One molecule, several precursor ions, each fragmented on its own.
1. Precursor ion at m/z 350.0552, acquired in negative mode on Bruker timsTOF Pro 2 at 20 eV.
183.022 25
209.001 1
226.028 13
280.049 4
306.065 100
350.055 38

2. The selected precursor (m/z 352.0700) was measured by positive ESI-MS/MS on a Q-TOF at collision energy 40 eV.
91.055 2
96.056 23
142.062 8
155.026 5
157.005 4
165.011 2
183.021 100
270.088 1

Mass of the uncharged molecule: 351.0625 from 350.0552 as [M-H]-; 351.0627 from 352.0700 as [M+H]+.
Formula: C15H14ClN3O5
Give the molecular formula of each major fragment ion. from the [M-H]- precursor, 306.065 C14H13ClN3O3-, 280.049 C12H11ClN3O3-, 226.028 C10H9ClNO3-, 183.022 C9H8ClO2-
SMILES: O=C(O)Cn1ccc(NC(=O)Cc2cc(Cl)c3c(c2)OCCO3)n1
Which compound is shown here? 2-{3-[2-(8-chloro-2,3-dihydro-1,4-benzodioxin-6-yl)acetamido]-1H-pyrazol-1-yl}acetic acid
